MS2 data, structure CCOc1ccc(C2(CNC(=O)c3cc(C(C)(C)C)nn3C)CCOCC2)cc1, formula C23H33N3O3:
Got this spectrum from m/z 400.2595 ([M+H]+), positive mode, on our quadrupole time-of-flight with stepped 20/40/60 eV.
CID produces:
peaks = [(83.061, 55, "C4H7N2+"), (107.050, 68, "C7H7O+"), (126.067, 52, "C5H8N3O+"), (165.103, 255, "C9H13N2O+"), (173.097, 52, "C12H13O+"), (182.129, 84, "C9H16N3O+"), (400.261, 1000, "C23H34N3O3+")]
Ion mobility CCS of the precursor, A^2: 207.3
